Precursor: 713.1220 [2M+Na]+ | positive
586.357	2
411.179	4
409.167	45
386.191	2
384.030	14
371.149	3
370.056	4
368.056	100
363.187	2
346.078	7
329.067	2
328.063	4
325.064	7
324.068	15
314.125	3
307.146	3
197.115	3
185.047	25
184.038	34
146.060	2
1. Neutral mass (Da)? 345.0671
2. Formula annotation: C17H15NO5S
3. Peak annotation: 368.056 C17H15NNaO5S+, 328.063 C17H14NO4S+, 184.038 C9H7NNaO2+
4. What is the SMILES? C1Cc2cccc(C(=O)O)c2N1S(=O)(=O)c1ccc2c(c1)CCO2
5. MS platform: Bruker timsTOF Pro 2
6. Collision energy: 40 eV
7. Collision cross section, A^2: 295.3
